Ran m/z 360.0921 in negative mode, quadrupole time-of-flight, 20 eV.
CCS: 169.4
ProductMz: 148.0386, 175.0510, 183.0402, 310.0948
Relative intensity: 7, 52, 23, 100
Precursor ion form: [M-H]-. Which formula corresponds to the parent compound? C16H13F2N5O3. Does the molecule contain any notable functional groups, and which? amide, benzene ring. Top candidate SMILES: NC(=O)c1ccc(OCc2nnnn2-c2ccc(OC(F)F)cc2)cc1.
